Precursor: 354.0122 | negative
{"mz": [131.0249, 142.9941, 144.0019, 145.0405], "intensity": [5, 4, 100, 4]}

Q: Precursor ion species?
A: [M-H]-
Q: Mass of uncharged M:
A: 355.0194
Q: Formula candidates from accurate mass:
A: C14H11ClFN3O3S (+0.3 ppm), C13H8F6NO2P (-0.6 ppm), C10H12F2N3O5PS (-2.4 ppm), C13H10ClN3O7 (-3.5 ppm), C8H11F5N3O3PS (+4.5 ppm); 68 CHNOPSFCl formulas within 5 ppm
Q: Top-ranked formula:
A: C14H11ClFN3O3S
Q: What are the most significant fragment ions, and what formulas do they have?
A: 145.0405 C8H5N2O-; 144.0019 C6H4ClFN-; 131.0249 C7H3N2O-
Q: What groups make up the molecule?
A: aniline nitrogen, sulfonamide, benzene ring, furan, pyrazole, aryl fluoride, aryl chloride
Q: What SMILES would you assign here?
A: Cc1oc(-c2ccn[nH]2)cc1S(=O)(=O)Nc1ccc(F)c(Cl)c1
Q: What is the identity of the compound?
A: N-(3-CHLORO-4-FLUOROPHENYL)-2-METHYL-5-(1H-PYRAZOL-5-YL)FURAN-3-SULFONAMIDE
Q: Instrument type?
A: Orbitrap ID-X
Q: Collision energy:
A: NCE 60
